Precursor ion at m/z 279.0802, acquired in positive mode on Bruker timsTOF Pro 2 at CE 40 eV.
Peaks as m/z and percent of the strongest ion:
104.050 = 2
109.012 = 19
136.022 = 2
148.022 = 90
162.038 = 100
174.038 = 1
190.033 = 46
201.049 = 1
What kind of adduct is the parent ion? [M+H]+. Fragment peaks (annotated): 190.033 C10H8NOS+, 162.038 C9H8NS+, 148.022 C8H6NS+. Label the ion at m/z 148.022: C8H6NS+. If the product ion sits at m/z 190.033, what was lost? C3H7NO2. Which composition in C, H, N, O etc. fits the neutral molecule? C13H14N2O3S. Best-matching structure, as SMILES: COC(=O)CNC(=O)CCc1nc2ccccc2s1.
